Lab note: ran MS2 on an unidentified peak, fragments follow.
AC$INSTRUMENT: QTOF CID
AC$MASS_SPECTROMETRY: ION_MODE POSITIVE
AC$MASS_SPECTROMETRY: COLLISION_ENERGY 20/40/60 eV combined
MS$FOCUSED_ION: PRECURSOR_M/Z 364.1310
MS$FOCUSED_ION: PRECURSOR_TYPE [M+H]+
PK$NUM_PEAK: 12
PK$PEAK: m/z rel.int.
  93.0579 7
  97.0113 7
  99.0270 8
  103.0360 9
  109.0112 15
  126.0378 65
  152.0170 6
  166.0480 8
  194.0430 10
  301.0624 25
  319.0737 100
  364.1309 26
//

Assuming [M+H]+, subtracting the adduct gives 364.1310 - 1.0073 = 363.1237 Da for the neutral.
Accurate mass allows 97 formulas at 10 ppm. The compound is C15H20F3N3O2S (+2.5 ppm, 6 rings plus double bonds).
Fragments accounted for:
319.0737 C13H14F3N2O2S+, loss of dimethylamine or ethylamine (C2H7N)
301.0624 C13H12F3N2OS+, loss of C2H9NO
166.0480 C6H7F3NO+, loss of C9H14N2OS
152.0170 C7H6NOS+, loss of C8H15F3N2O
103.0360 C5H5F2+, loss of C10H16FN3O2S
Confirmed: CN(C)C(CNC(=O)C1CCC(C(F)(F)F)NC1=O)c1ccsc1 (C15H20F3N3O2S).
